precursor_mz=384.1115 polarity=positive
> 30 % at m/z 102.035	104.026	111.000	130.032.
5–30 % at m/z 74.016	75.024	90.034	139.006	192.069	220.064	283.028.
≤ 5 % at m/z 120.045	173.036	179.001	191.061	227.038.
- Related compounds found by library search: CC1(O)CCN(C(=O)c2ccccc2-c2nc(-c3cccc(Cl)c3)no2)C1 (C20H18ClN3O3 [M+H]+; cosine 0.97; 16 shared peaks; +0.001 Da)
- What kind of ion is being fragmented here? [M+H]+
- Monoisotopic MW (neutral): 383.1037
- Chemical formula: C20H18ClN3O3
- Precursor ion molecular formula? C20H19ClN3O3+
- What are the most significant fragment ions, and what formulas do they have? 111.000 C6H4Cl+; 102.035 C7H4N+; 75.024 C6H3+
- Give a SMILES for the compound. C1CCC(O)CN1C(=O)c1ccccc1-c1nc(-c2cccc(Cl)c2)no1
- Instrument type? Bruker timsTOF Pro 2
- CE: 60 eV
- CCS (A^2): 185.7
